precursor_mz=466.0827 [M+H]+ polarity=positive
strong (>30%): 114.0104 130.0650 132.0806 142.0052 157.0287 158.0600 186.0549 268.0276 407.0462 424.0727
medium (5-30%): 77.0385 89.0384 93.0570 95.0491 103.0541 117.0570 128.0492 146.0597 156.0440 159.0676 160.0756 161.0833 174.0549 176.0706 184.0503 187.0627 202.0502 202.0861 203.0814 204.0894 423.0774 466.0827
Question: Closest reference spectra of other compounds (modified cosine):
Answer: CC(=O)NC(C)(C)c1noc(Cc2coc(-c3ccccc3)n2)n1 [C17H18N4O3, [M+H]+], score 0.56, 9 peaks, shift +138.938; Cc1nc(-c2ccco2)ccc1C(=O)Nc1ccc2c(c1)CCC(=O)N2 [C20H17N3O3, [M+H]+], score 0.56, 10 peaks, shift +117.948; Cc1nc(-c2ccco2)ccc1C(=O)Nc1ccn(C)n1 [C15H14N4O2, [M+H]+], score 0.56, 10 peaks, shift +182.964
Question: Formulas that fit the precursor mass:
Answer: C20H20ClN3O6S (-1.5 ppm), C32H10F3N (-2.4 ppm), C22H13F6N3S (+4.3 ppm); 193 CHNOPSFCl formulas within 5 ppm
Question: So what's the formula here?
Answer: C20H20ClN3O6S
Question: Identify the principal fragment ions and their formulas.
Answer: 407.0462 C18H16ClN2O5S+; 186.0549 C11H8NO2+; 142.0052 C6H5ClNO+
Question: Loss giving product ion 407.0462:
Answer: C2H5NO
Question: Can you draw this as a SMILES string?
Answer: COc1ccc(Cl)cc1NS(=O)(=O)c1cc(-c2c(C)noc2NC(C)=O)ccc1OC
Question: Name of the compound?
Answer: N-(4-{3-[(5-CHLORO-2-METHOXYPHENYL)SULFAMOYL]-4-METHOXYPHENYL}-3-METHYL-1,2-OXAZOL-5-YL)ACETAMIDE
Question: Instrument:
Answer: Orbitrap ID-X, MSn scans merged into one pseudo-MS2
Question: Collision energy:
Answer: stepped or merged NCE 15/20/40/60
